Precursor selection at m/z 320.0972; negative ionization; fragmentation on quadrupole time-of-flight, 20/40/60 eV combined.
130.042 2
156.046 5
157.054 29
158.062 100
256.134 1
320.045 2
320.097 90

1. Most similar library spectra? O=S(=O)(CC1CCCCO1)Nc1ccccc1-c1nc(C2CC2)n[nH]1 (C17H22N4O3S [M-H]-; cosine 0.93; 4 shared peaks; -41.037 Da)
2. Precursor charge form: [M-H]-
3. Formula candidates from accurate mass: C14H13F2N5O2 (+2.3 ppm), C16H19NO4S (+3.1 ppm), C11H17ClF5N3 (+4.2 ppm), C8H15F4N5O4 (-4.8 ppm), C13H17F2NO6 (+6.5 ppm); 51 CHNOPSFCl formulas within 10 ppm
4. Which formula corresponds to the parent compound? C16H19NO4S
5. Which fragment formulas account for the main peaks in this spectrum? 158.062 C10H8NO-, 156.046 C10H6NO-
6. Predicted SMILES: O=S(=O)(CC1CCCCO1)Nc1cccc2cccc(O)c12
